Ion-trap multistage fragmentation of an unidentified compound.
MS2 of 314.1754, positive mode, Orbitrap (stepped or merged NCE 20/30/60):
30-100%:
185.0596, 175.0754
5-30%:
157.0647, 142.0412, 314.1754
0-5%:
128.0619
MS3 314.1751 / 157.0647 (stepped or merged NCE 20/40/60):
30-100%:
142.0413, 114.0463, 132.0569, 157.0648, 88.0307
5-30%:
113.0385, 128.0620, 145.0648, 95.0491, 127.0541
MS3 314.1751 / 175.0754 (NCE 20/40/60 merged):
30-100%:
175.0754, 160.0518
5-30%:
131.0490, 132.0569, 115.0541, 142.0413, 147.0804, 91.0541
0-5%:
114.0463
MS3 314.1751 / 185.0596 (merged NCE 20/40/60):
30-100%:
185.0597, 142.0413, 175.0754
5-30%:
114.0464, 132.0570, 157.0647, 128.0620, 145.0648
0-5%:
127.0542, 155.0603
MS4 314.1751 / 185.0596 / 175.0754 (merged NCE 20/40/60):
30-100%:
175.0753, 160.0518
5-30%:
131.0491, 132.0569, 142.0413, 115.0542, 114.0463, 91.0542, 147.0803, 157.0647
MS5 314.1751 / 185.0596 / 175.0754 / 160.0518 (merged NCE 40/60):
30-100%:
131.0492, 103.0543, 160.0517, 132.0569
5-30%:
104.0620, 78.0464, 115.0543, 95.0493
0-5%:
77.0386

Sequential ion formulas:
C19H24NO3+, minus C8H15NO2 gives C11H9O+
C19H24NO3+, minus C7H15NO gives C12H9O2+
adduct: [M+H]+
formula: C19H23NO3
smiles: COCC1CCN(C(=O)c2ccc3ccc(OC)cc3c2)CC1
